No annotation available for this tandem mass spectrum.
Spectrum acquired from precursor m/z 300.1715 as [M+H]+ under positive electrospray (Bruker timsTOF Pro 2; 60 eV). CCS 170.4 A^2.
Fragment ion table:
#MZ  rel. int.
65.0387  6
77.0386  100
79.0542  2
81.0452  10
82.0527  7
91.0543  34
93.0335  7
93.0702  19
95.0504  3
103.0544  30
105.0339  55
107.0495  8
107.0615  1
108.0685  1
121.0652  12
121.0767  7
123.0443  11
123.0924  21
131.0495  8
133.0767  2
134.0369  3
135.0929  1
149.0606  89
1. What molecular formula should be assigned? C17H21N3O2
2. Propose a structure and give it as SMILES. c1cc(CNCC2CCCn3ccnc32)c2c(c1)OCCO2
